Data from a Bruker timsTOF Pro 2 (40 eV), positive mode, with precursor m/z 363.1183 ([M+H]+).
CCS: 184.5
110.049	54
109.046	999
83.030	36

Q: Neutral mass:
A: 362.1100
Q: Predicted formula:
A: C18H19FN2O3S
Q: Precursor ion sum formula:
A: C18H20FN2O3S+
Q: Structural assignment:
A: c1cc(CN(C)S(=O)(=O)c2ccc(N3CCCC3=O)cc2)ccc1F
